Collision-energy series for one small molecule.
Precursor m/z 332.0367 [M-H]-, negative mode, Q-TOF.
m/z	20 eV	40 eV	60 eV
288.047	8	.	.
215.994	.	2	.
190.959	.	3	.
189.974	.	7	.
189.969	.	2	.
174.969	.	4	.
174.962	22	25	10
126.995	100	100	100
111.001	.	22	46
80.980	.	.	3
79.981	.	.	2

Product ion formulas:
174.962 C6H4ClO2S-, 126.995 C6H4ClO-, 111.001 C6H4Cl-
Predicted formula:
C13H16ClNO5S
State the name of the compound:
rac-2-chloro-4-{[(2R,5R)-5-hydroxy-2-methylpiperidin-1-yl]sulfonyl}benzoic acid
Which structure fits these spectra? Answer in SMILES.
O=C(O)c1ccc(S(=O)(=O)N2CC(O)CCC2C)cc1Cl
